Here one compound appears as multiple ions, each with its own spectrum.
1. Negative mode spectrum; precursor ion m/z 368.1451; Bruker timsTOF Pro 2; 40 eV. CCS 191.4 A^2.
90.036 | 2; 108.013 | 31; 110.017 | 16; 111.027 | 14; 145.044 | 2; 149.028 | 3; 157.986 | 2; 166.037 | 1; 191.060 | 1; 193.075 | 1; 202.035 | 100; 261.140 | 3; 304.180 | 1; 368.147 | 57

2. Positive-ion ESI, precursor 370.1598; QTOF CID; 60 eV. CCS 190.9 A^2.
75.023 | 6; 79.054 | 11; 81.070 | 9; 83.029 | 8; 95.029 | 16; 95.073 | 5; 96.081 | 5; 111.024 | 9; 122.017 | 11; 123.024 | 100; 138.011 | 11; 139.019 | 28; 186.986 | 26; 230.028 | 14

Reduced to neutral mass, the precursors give 369.1524 from 368.1451 as [M-H]-; 369.1525 from 370.1598 as [M+H]+.
Formula	C17H24FN3O3S
Fragments	from the [M+H]+ precursor, 230.028 C9H9FNO3S+; 186.986 C7H4FO3S+; 123.024 C7H4FO+; 95.029 C6H4F+; 79.054 C6H7+
Smiles	CCNS(=O)(=O)c1ccc(F)c(C(=O)N2CCC23CCN(C)CC3)c1
